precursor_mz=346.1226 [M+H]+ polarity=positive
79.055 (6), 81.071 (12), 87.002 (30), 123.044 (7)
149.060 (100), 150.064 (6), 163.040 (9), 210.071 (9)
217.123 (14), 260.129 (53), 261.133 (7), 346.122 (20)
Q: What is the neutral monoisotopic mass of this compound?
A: 345.1147
Q: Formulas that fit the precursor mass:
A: C17H19N3O3S (+1.8 ppm), C18H12FN7 (+4.4 ppm), C9H24ClN7OS2 (-5.5 ppm), C10H19F3N5O3P (-7.1 ppm), C22H19NOS (-9.9 ppm); 71 CHNOPSFCl formulas within 10 ppm
Q: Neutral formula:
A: C17H19N3O3S
Q: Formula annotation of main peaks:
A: 260.129 C15H18NO3+, 217.123 C14H17O2+, 149.060 C9H9O2+, 87.002 C2H3N2S+, 81.071 C6H9+
Q: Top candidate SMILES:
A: O=C(NCC1(c2ccc3c(c2)OCCO3)CCCC1)c1cnns1
Q: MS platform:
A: Bruker timsTOF Pro 2
Q: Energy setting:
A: stepped 20/40/60 eV
Q: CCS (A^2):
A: 180.1
